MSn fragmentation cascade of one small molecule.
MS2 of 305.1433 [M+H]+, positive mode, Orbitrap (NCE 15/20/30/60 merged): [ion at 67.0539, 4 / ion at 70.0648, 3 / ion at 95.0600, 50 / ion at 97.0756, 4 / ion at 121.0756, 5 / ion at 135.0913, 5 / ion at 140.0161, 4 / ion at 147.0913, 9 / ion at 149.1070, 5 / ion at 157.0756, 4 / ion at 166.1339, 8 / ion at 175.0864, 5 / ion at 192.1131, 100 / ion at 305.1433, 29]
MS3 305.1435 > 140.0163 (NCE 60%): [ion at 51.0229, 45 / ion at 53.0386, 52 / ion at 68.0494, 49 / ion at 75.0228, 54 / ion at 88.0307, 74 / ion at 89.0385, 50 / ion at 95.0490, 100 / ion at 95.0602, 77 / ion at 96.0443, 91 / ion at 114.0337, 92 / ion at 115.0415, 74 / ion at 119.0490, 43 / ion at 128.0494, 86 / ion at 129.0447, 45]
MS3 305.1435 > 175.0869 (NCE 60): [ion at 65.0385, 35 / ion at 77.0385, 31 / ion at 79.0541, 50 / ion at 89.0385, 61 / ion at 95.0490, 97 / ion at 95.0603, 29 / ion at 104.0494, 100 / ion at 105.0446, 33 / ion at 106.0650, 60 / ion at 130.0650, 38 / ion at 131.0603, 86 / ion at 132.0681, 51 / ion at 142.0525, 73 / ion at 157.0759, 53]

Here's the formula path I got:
C15H21N4OS+ -(C9H15N3)-> C6H6NOS+
C15H21N4OS+ -(C5H10N2S)-> C10H11N2O+
Question: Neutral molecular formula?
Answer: C15H20N4OS
Question: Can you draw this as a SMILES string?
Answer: Cc1cscc1NC(=O)N1CCCC(c2ccn(C)n2)C1
